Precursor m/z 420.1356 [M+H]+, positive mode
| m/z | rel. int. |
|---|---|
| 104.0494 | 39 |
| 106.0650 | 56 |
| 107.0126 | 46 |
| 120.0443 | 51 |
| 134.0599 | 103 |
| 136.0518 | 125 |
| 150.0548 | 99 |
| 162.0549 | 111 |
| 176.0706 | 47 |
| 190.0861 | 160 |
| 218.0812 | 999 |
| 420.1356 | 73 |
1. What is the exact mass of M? 419.1293
2. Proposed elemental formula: C20H19F2N3O5
3. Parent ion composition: C20H20F2N3O5+
4. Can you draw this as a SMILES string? O=C(Nc1ccc(OC(F)F)cc1)NC1CC(=O)N(c2ccc3c(c2)OCCO3)C1
5. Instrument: Orbitrap ID-X, MSn scans merged into one pseudo-MS2
6. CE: stepped or merged NCE 20/30/40/60
